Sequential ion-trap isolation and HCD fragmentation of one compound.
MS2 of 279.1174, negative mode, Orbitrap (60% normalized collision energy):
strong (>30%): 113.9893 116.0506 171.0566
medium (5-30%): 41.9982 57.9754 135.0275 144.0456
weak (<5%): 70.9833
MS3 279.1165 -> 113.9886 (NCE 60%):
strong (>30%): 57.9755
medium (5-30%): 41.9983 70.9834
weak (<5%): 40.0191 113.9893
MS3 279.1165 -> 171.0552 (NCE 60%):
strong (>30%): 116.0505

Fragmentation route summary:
C14H19N2O2S- -(C11H17O)-> C3H2N2OS-
{"adduct": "[M-H]-", "formula": "C14H20N2O2S", "smiles": "CC(C)(C)OC(=O)NC(Cc1ccccc1)C(N)=S"}
